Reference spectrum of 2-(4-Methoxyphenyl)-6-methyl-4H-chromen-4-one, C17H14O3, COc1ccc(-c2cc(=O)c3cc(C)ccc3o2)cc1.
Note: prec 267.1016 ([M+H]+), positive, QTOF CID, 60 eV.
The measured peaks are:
LARGE: m/z 135.045, 89.039 [C7H5+], 77.039 [C6H5+], 107.050 [C7H7O+], 224.084 [C15H12O2+]
MEDIUM: m/z 155.086, 79.054 [C6H7+], 141.070, 156.093, 195.081 [C14H11O+], 153.070
CCS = 157.8
